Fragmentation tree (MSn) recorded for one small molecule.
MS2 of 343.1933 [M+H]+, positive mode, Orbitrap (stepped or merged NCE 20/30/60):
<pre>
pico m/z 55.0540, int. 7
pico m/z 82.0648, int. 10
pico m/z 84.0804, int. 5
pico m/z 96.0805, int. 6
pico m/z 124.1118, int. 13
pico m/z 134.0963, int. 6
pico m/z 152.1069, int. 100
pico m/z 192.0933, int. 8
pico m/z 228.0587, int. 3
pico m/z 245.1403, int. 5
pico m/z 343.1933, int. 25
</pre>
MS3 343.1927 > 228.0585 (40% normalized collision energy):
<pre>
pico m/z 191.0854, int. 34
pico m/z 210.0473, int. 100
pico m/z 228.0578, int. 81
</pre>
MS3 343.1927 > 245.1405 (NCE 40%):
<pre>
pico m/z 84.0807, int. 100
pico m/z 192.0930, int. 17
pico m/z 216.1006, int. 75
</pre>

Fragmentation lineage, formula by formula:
C19H24FN4O+ -(C7H17N)-> C12H7FN3O+
C19H24FN4O+ -(C6H7F)-> C13H17N4O+
Provide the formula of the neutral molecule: C19H23FN4O
What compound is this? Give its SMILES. Cc1cc(NC(=O)C2CCN(C3CC3)CC2)n(-c2ccccc2F)n1
